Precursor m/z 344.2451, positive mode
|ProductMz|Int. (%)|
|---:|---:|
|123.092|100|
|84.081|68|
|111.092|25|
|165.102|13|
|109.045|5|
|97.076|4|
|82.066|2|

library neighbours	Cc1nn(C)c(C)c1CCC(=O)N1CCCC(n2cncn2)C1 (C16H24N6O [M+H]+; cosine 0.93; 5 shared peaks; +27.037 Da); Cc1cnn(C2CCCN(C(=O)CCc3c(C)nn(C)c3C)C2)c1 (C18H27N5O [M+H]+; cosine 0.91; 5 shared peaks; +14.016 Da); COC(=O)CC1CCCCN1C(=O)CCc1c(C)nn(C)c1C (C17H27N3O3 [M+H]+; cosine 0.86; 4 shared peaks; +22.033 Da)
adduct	[M+H]+
candidate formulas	C19H29N5O (+1.8 ppm), C18H33NO5 (+5.7 ppm), C19H34FNOS (+9.6 ppm); 11 CHNOPSFCl formulas within 10 ppm
formula	C19H29N5O
precursor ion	C19H30N5O+
groups	amide; piperidine; imidazole; pyrazole
smiles	CCc1nccn1C1CCCN(C(=O)CCc2c(C)nn(C)c2C)C1
name	1-[3-(2-ethyl-1H-imidazol-1-yl)piperidin-1-yl]-3-(1,3,5-trimethyl-1H-pyrazol-4-yl)propan-1-one
instrument	Bruker timsTOF Pro 2
collision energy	60 eV
ccs	177.8
